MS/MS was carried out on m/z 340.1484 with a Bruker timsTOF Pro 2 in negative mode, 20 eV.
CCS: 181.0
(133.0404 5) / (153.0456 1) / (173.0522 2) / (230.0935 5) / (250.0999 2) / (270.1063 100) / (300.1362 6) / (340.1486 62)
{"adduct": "[M-H]-", "neutral_mass": "341.1551", "formula": "C16H21F2N3O3", "fragments": "300.1362 C16H18N3O3-, 270.1063 C12H14F2N3O2-, 133.0404 C7H5N2O-", "smiles": "CCCC(=O)N1CCCC1C(=O)Nc1cccc(OCC(F)F)n1"}
